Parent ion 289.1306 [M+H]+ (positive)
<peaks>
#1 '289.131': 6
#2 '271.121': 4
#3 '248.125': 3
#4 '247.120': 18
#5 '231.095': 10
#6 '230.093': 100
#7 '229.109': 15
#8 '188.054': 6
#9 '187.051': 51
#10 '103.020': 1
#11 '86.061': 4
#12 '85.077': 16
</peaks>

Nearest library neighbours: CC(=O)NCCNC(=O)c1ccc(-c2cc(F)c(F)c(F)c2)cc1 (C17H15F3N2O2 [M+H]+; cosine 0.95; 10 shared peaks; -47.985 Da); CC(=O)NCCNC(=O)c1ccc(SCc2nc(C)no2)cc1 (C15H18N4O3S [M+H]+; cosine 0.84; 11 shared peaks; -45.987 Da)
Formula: C14H16N4O3
Can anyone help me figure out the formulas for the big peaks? 247.120 C12H15N4O2+, 230.093 C12H12N3O2+, 187.051 C10H7N2O2+
What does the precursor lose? C2H2O (ketene) to 247.120
Structure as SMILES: CC(=O)NCCNC(=O)c1ccc(-c2nc(C)no2)cc1
Which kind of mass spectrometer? Bruker timsTOF Pro 2
CE: 20 eV
CCS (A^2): 251.1
